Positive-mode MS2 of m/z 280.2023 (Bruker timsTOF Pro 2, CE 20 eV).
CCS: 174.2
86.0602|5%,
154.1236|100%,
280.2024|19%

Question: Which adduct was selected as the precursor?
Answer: [M+H]+
Question: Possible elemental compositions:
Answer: C15H25N3O2 (+1.2 ppm), C8H22FN9O (+6.8 ppm), C13H24F3N3 (+10.0 ppm); 8 CHNOPSFCl formulas within 10 ppm
Question: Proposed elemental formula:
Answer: C15H25N3O2
Question: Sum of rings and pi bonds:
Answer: 5
Question: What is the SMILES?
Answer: CC(C)(C)c1nc(CN2CCOC(C3CCC3)C2)no1
